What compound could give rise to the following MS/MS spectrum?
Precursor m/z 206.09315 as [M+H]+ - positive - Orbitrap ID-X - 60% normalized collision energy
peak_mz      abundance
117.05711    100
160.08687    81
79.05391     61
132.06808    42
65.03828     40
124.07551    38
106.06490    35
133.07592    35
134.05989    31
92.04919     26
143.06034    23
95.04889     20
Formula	C10H11N3O2
Smiles	c12ncc(C)cc1c(C)nn2CC(=O)O
